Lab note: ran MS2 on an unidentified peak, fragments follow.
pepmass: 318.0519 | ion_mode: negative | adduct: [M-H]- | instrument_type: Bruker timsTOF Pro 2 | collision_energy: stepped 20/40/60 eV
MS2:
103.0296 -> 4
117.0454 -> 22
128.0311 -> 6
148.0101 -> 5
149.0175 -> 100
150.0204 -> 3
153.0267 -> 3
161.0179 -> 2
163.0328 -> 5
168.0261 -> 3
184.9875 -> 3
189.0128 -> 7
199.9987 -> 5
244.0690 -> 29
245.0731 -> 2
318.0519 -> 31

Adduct [M-H]- -> M = 318.0519 + 1.0073 = 319.0592 Da
75 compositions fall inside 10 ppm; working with C15H11F2N3OS (+0.3 ppm; RDBE 11).
The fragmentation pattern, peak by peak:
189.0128 C9H5N2OS-, loss of C6H5F2N
163.0328 C8H7N2S-, loss of C7H3F2NO
149.0175 C7H5N2S-, loss of C8H5F2NO
128.0311 C6H4F2N-, loss of C9H6N2OS
117.0454 C7H5N2-, loss of C8H5F2NOS
Proposed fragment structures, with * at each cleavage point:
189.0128 *C(=O)CSc1ncc2ccccn12
163.0328 *CSc1ncc2ccccn12
149.0175 *Sc1ncc2ccccn12
128.0311 *Nc1ccc(F)c(F)c1
Compound: N-(3,4-difluorophenyl)-2-{imidazo[1,5-a]pyridin-3-ylsulfanyl}acetamide. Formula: C15H11F2N3OS. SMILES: O=C(CSc1ncc2ccccn12)Nc1ccc(F)c(F)c1.
